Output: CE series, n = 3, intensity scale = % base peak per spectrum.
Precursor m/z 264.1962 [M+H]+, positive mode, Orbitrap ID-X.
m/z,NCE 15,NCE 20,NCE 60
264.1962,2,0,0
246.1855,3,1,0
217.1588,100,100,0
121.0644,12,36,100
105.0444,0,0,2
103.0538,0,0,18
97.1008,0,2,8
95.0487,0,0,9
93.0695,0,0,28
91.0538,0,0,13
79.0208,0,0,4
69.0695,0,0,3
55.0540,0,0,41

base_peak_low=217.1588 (C15H21O+); base_peak_high=121.0644 (C8H9O+)
Question: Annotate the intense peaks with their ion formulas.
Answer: 217.1588 C15H21O+; 121.0644 C8H9O+; 103.0538 C8H7+; 93.0695 C7H9+; 91.0538 C7H7+; 55.0540 C4H7+
Question: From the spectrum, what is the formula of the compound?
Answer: C16H25NO2
Question: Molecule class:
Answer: Benzenoids / Phenol ethers
Question: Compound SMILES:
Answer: NCCC(O)c1cccc(OCC2CCCCC2)c1
Question: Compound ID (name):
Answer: Emixustat
